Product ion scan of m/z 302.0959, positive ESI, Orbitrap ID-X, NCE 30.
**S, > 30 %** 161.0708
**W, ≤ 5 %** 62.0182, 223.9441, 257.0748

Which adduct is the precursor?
[M+H]+
What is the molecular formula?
C15H15N3O2S
Annotated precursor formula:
C15H16N3O2S+
Q: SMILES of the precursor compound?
Cn1nc(CNC(=O)Cc2cccs2)cc1-c1ccco1
